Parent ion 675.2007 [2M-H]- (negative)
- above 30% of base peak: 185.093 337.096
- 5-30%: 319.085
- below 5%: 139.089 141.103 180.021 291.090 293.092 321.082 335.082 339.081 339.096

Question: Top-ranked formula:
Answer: C16H19ClN2O4
Question: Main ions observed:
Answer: 337.096 C16H18ClN2O4-; 319.085 C16H16ClN2O3-; 291.090 C15H16ClN2O2-; 185.093 C8H13N2O3-
Question: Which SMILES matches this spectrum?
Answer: CNC(=O)C1CCC(C(=O)O)N(C(=O)Cc2cccc(Cl)c2)C1
Question: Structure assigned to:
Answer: (2S,5S)-1-[2-(3-chlorophenyl)acetyl]-5-(methylcarbamoyl)piperidine-2-carboxylic acid
Question: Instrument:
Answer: Bruker timsTOF Pro 2
Question: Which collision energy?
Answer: stepped 20/40/60 eV
Question: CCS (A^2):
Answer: 241.5
